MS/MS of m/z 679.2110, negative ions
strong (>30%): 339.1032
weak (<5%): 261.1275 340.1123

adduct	[2M-H]-
formula	C15H20N2O5S
instrument	Bruker timsTOF Pro 2
collision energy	20 eV
ccs	245.4
